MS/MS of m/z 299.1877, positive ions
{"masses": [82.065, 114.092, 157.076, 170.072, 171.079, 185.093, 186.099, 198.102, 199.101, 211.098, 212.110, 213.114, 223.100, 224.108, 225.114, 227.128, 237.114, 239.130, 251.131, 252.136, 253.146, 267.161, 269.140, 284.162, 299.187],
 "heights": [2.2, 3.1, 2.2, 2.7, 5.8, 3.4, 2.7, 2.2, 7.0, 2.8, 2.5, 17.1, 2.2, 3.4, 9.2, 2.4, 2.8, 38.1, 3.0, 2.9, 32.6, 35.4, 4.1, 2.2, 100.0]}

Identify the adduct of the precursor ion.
[M+H]+
Determine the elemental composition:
C17H22N4O
Neutral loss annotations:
CH4O (methanol) to 267.161
2D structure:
c1ccc(N(C)c2cc(N3CCCC(OC)C3)ncn2)cc1
Instrument:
Bruker timsTOF Pro 2
Which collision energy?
40 eV
Collision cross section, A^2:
173.5
